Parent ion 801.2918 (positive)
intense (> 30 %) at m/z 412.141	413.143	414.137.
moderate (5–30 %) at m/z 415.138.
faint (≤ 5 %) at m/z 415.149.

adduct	[2M+Na]+
neutral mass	389.1506
formula	C20H24ClN3O3
instrument	Bruker timsTOF Pro 2
collision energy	20 eV
ccs	273.3
